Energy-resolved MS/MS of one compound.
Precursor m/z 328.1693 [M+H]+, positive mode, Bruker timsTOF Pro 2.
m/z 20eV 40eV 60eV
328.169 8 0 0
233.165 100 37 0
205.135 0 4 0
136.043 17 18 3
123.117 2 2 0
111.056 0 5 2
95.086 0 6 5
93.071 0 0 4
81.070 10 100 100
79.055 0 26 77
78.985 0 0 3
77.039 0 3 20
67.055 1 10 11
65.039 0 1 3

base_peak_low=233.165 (C14H21N2O+); base_peak_high=81.070 (C6H9+)
Empirical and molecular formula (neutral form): C15H25N3O3S
Which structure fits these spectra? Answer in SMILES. CC(C)(NS(C)(=O)=O)c1noc(C(C2CCC2)C2CCC2)n1
